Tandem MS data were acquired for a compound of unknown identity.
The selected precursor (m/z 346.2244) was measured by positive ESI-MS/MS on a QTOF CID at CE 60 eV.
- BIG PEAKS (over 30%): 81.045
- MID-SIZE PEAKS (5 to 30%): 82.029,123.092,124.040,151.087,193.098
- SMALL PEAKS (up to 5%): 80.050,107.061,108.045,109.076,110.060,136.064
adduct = [M+H]+
formula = C18H27N5O2
name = 1-(3,5-dimethyl-1,2-oxazole-4-carbonyl)-4-{[1-(propan-2-yl)-1H-imidazol-2-yl]methyl}-1,4-diazepane
smiles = Cc1noc(C)c1C(=O)N1CCCN(Cc2nccn2C(C)C)CC1
